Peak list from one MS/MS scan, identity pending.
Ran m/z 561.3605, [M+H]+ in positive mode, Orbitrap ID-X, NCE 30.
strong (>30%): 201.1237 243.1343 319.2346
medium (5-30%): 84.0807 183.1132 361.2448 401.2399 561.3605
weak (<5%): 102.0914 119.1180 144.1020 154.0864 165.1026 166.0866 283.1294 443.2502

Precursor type [M+H]+; M(neutral) = 561.3605 - 1.0073 = 560.3532 Da.
Mass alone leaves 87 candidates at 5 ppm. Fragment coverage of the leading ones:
C25H48N6O8 -0.2 ppm, 100%
C29H48F4N4S -0.6 ppm, 86%
C24H54FN4O5PS -0.8 ppm, 95%
C27H53N4O4PS +1.3 ppm, 99%
Tie-break: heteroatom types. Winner C25H48N6O8 (-0.2 ppm, RDBE 5); runner-up C27H53N4O4PS needs more element kinds.
Annotated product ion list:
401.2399 C18H33N4O6+, loss of C7H16N2O2
319.2346 C14H31N4O4+, loss of C11H18N2O4
243.1343 C11H19N2O4+, loss of C14H30N4O4
201.1237 C9H17N2O3+, loss of C16H32N4O5
84.0807 C5H10N+, loss of C20H39N5O8
For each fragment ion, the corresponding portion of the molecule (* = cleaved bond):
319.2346 *N(O)CCCCCNC(=O)CCC(=O)N(O)CCCCCN
243.1343 *C(=O)CCC(=O)NCCCCCN(O)C(C)=O
84.0807 *CCCCCN
Annotated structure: deferoxamine (C25H48N6O8), CC(=O)N(O)CCCCCNC(=O)CCC(=O)N(O)CCCCCNC(=O)CCC(=O)N(O)CCCCCN
Other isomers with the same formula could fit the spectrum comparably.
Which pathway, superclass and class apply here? Fatty acids / Fatty amides
Which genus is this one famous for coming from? Streptomyces
